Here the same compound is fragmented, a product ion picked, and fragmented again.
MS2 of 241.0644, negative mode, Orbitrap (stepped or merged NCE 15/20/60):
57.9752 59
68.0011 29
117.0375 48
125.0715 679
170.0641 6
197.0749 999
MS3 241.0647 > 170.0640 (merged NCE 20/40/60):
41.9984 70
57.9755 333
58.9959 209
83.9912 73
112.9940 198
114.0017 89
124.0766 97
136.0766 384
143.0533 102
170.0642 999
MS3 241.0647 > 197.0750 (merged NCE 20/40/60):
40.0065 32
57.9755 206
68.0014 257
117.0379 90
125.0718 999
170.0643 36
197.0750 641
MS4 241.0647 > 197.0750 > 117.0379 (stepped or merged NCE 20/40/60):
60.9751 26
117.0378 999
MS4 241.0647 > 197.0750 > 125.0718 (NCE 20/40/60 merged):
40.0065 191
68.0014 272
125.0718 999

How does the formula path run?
C10H13N2O3S- -(CO2)-> C9H13N2OS-
{"adduct": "[M-H]-", "formula": "C10H14N2O3S", "smiles": "CC(C)(C)C(=O)Nc1nc(CC(=O)O)cs1"}
